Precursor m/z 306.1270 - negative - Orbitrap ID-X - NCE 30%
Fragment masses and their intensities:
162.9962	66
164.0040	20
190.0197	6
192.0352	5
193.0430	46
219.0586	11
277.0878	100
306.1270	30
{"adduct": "[M-H]-", "neutral_mass": "307.1354", "formula": "C15H21N3O2S", "name": "Fabomotizole", "smiles": "CCOc1ccc2nc(SCCN3CCOCC3)[nH]c2c1"}
